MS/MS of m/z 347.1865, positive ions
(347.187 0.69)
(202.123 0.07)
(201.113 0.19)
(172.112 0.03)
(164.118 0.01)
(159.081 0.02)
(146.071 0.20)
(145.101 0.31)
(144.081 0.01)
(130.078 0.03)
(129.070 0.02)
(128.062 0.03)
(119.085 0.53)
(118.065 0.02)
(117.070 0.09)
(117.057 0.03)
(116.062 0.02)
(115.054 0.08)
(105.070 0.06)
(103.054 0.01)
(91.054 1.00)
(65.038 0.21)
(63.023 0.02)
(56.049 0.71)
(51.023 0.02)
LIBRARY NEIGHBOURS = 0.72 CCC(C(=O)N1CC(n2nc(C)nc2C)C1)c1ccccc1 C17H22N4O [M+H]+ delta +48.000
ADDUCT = [M+H]+
CANDIDATE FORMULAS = C21H22N4O (-0.4 ppm), C11H20F2N10O (+0.8 ppm), C12H28ClFN4O4 (+2.6 ppm), C14H28F2O7 (-3.1 ppm), C14H19FN10 (+4.1 ppm); 23 CHNOPSFCl formulas within 5 ppm
FORMULA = C21H22N4O
PRECURSOR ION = C21H23N4O+
FRAGMENTS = 201.113 C11H13N4+, 146.071 C8H8N3+, 119.085 C9H11+, 91.054 C7H7+, 56.049 C3H6N+
DIAGNOSTIC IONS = 91.054 = benzyl/tropylium
SMILES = CCC(C(=O)N1CC(n2cc(-c3ccccc3)nn2)C1)c1ccccc1
INSTRUMENT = Orbitrap ID-X, MSn scans merged into one pseudo-MS2
COLLISION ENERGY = stepped or merged NCE 20/30/40/60
